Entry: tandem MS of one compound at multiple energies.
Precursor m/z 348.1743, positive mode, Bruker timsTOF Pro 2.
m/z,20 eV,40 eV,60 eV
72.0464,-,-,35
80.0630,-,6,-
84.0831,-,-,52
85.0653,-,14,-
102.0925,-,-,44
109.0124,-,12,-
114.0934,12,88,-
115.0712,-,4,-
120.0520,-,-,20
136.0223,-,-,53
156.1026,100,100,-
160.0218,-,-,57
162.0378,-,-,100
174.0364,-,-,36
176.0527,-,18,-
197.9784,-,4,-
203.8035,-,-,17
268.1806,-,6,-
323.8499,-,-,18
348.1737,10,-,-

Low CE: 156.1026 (C8H14NO2+) most intense. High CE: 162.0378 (C9H8NS+) most intense.
{"adduct": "[M+H]+", "formula": "C18H25N3O2S", "name": "N-[2-({2-[(2-cyano-2-methylethyl)sulfanyl]phenyl}carbamoyl)ethyl]-2,2-dimethylpropanamide", "smiles": "CC(C#N)CSc1ccccc1NC(=O)CCNC(=O)C(C)(C)C"}
